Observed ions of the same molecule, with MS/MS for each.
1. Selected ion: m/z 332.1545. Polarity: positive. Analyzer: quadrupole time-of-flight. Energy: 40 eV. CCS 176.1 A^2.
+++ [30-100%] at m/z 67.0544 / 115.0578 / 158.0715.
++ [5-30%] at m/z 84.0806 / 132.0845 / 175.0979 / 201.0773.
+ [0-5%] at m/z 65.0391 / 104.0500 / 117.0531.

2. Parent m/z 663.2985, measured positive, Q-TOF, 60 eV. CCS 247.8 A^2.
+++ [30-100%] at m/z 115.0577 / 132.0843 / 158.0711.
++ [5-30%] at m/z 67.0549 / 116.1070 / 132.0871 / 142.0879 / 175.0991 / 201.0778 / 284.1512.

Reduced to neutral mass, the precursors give 331.1472 from 332.1545 as [M+H]+; 331.1456 from 663.2985 as [2M+H]+.
Formula	C16H21N5OS
Fragments	from the [M+H]+ precursor, 201.0773 C10H9N4O+, 158.0715 C9H8N3+, 132.0845 C6H14NS+, 115.0578 C6H11S+, 67.0544 C5H7+
Smiles	CSC1CCCC1NC(=O)NCc1cccc(-n2cncn2)c1
Name	3-[2-(methylsulfanyl)cyclopentyl]-1-{[3-(1H-1,2,4-triazol-1-yl)phenyl]methyl}urea
